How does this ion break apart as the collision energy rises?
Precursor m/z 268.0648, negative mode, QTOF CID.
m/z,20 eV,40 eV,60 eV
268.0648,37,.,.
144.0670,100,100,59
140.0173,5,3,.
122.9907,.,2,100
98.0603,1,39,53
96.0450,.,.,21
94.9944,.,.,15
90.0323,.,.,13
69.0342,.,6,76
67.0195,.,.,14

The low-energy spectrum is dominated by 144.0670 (C6H10NO3-), the high-energy spectrum by 122.9907 (C6H3OS-).
Ion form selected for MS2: [M-H]-
Formula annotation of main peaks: 144.0670 C6H10NO3-; 122.9907 C6H3OS-; 98.0603 C5H8NO-; 96.0450 C5H6NO-; 94.9944 C5H3S-; 90.0323 C3H6O3-; 69.0342 C4H5O-; 67.0195 C4H3O-
Elemental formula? C12H15NO4S
Deduced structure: O=C(Cc1ccsc1)N1CCC(O)(C(=O)O)CC1
